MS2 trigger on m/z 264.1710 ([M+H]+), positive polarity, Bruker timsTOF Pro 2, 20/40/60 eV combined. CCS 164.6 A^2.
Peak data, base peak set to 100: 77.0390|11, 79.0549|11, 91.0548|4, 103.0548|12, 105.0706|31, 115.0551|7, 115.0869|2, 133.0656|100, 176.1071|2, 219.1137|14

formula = C14H21N3O2
smiles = N(CCNC(=O)c1ccccc1CC)C(=O)N(C)C
name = N-{2-[(dimethylcarbamoyl)amino]ethyl}-2-ethylbenzamide
